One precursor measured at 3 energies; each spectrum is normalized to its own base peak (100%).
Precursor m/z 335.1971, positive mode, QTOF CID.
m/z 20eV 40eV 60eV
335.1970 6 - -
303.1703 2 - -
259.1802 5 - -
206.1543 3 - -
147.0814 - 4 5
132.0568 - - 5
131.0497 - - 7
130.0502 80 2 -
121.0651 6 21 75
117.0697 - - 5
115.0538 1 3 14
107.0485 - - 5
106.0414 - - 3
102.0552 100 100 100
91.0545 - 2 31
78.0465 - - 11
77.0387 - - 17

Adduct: [M+H]+
Fragments: 130.0502 C5H8NO3+; 121.0651 C8H9O+; 115.0538 C9H7+; 102.0552 C4H8NO2+; 91.0545 C7H7+; 78.0465 C6H6+; 77.0387 C6H5+
Formula: C18H26N2O4
Smiles: COC(=O)N(C)CC(=O)N1CCCCCC1c1ccc(OC)cc1
Name: methyl N-{2-[2-(4-methoxyphenyl)azepan-1-yl]-2-oxoethyl}-N-methylcarbamate
